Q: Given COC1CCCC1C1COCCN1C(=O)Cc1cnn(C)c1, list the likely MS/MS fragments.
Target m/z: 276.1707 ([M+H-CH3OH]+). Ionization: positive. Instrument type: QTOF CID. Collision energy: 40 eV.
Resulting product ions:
<pre>
86.061 / 29 C4H8NO+
86.070 / 16
93.071 / 23 C7H9+
95.061 / 100 C5H7N2+
123.057 / 56 C6H7N2O+
126.093 / 7 C7H12NO+
154.123 / 20 C9H16NO+
</pre>
Collision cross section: 161.5
